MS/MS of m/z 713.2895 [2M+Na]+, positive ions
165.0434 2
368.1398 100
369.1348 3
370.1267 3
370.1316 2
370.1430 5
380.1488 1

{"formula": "C18H23N3O2S", "rdbe": "9", "instrument": "Bruker timsTOF Pro 2", "collision_energy": "20/40/60 eV combined", "ccs": "257.9"}
